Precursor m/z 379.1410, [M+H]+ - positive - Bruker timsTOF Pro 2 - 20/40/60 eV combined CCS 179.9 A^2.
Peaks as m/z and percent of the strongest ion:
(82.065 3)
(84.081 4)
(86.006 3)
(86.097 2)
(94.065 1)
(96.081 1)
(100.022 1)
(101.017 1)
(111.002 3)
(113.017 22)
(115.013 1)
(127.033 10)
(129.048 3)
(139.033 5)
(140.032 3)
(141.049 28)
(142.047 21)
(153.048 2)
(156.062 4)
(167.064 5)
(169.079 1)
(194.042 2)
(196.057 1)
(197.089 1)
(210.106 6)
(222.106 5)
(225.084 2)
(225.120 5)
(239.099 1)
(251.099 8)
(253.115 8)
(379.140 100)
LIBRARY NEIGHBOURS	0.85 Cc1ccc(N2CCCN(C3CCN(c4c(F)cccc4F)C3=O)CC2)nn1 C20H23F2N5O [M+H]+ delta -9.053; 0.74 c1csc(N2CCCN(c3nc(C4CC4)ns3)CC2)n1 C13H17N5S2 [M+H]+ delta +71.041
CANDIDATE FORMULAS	C19H26Cl2F2O (+2.2 ppm), C18H20F2N4OS (+3.0 ppm), C18H28Cl2O4 (-7.2 ppm), C17H20ClFN6O (-9.0 ppm), C16H14N10O2 (+9.5 ppm); 124 CHNOPSFCl formulas within 10 ppm
FORMULA	C18H20F2N4OS
FRAGMENTS	253.115 C13H15F2N2O+; 251.099 C13H13F2N2O+; 142.047 C7H6F2N+; 141.049 C6H9N2S+; 113.017 C4H5N2S+
SMILES	C1(N2CCCN(c3nccs3)CC2)CCN(c2c(F)cccc2F)C1=O
